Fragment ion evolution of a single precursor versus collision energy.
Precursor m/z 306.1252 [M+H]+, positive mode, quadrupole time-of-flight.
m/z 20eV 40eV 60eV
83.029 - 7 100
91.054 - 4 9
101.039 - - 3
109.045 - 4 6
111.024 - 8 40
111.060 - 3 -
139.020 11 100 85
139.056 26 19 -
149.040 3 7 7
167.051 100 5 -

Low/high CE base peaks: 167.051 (C9H8FO2+) / 83.029 (C5H4F+).
1. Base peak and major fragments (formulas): 167.051 C9H8FO2+; 139.056 C8H8FO+; 139.020 C7H4FO2+; 111.024 C6H4FO+; 83.029 C5H4F+
2. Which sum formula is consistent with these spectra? C15H16FN3O3
3. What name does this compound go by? N-[(3-cyclopropyl-1,2,4-oxadiazol-5-yl)methyl]-2-ethoxy-3-fluorobenzamide
4. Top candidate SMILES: c1(OCC)c(F)cccc1C(=O)NCc1nc(C2CC2)no1
